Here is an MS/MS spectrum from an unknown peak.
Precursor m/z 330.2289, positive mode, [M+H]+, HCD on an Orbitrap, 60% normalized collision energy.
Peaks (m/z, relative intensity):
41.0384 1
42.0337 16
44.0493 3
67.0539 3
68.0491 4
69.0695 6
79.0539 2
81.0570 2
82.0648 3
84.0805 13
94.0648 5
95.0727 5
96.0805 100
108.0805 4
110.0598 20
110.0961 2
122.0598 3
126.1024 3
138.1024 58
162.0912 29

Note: [M+H]+ assumed; M = 330.2289 - 1.0073 = 329.2216 Da.
7 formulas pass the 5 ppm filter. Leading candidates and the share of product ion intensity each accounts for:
C18H27N5O +0.2 ppm, 100%
C15H28FN5O2 -3.3 ppm, 90%
C16H32N3O2P -4.8 ppm, 90%
Fragment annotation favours C18H27N5O, with a +0.2 ppm error and RDBE of 8.
Explained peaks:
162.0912 C10H12NO+, loss of C8H16N4
138.1024 C7H12N3+, loss of C11H16N2O
110.0598 C6H8NO+, loss of C12H20N4
96.0805 C6H10N+, loss of C12H18N4O
42.0337 C2H4N+, loss of C16H24N4O
Fragment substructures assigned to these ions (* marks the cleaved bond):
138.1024 *Cc1nnc(C(C)C)n1C
110.0598 *Oc1ncccc1C
96.0805 *CN1CCC(*)CC1
Record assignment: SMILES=Cc1cccnc1OC1CCN(Cc2nnc(C(C)C)n2C)CC1; formula=C18H27N5O
